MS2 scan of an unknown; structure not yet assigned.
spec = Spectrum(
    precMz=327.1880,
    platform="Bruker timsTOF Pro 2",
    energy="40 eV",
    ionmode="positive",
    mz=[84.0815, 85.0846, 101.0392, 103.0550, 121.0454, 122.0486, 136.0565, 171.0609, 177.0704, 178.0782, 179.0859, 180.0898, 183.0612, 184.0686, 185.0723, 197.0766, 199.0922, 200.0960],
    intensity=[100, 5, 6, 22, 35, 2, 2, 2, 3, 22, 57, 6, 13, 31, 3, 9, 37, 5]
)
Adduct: [M+H]+
Neutral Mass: 326.1794
Formula: C20H23FN2O
Smiles: C(=O)(CN(C)C1CC1)NC(Cc1ccccc1)c1ccccc1F
